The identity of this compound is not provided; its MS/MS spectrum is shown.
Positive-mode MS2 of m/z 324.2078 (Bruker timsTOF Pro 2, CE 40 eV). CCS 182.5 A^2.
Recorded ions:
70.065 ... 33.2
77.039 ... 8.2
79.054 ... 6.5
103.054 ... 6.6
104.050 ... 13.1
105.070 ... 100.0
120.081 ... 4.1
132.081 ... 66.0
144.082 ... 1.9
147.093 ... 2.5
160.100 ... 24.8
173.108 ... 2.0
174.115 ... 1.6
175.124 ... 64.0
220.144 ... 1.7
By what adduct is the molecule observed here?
[M+H]+
Computed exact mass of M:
323.1998
Determine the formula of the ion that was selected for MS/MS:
C20H26N3O+
Main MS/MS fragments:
175.124 C11H15N2+; 160.100 C10H12N2+; 132.081 C9H10N+; 105.070 C8H9+; 70.065 C4H8N+
What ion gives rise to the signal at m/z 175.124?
C11H15N2+
Neutral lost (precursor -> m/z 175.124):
C9H11NO
Characteristic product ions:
77.039 = phenyl
Formula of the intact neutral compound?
C20H25N3O
What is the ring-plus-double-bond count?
10
Substructures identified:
amide, tertiary amine, aniline nitrogen, benzene ring, piperazine
What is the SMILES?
CC(NC(=O)CN1CCN(c2ccccc2)CC1)c1ccccc1
